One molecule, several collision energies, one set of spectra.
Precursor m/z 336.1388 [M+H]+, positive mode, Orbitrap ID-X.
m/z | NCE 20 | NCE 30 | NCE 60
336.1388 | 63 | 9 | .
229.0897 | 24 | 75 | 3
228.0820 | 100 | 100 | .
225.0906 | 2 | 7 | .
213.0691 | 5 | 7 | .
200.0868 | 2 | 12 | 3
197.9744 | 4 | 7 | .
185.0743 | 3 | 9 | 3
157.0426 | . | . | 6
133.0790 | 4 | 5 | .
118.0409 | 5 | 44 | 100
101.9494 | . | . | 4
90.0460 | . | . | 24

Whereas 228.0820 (C14H11FNO+) is the most intense fragment under gentle conditions, 118.0409 (C8H6O+) prevails under harsh ones.
From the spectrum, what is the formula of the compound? C21H18FNO2. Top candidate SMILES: Cc1cccc(OCc2ccc(C(=O)Nc3ccc(F)cc3)cc2)c1.
